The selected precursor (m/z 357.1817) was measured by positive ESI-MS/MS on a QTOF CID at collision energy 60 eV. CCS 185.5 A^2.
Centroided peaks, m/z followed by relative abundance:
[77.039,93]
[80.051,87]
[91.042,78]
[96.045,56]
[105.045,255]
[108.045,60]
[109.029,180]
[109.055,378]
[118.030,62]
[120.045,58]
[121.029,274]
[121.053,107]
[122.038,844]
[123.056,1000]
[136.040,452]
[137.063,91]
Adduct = [M+H]+
Formula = C20H24N2O4
Smiles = COc1ccccc1OCC(=O)NCc1ccnc(OC2CCCC2)c1
